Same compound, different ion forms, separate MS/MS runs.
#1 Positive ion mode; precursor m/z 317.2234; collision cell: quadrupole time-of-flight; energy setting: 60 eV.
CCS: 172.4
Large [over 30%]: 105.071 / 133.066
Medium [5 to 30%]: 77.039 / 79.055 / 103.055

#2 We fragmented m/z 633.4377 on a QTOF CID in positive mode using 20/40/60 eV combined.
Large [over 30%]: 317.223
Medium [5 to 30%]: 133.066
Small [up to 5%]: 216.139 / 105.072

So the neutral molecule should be 316.2161 from 317.2234 as [M+H]+; 316.2152 from 633.4377 as [2M+H]+.
formula: C19H28N2O2
fragments: from the [M+H]+ precursor, 133.066 C9H9O+, 105.071 C8H9+, 103.055 C8H7+, 79.055 C6H7+, 77.039 C6H5+
smiles: Cc1cccc(C(=O)N2CCC(N3CCOCC3C)CC2)c1C
